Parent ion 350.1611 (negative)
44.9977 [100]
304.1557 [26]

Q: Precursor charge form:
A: [M+HCOO]-
Q: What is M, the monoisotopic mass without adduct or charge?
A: 305.1627
Q: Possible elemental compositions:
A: C17H23NO4 (+0.6 ppm), C15H25F2NOS (+1.3 ppm), C10H20F5N5 (-3.2 ppm); 9 CHNOPSFCl formulas within 5 ppm
Q: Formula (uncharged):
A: C17H23NO4
Q: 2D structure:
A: C1(C(=O)NC2CCOc3ccc(OC)cc32)CCOC1CC
Q: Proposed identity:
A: (2RS,3SR)-2-ethyl-N-[(4S)-6-methoxy-3,4-dihydro-2H-1-benzopyran-4-yl]oxolane-3-carboxamide
Q: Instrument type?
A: Orbitrap ID-X
Q: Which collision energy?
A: NCE 15%
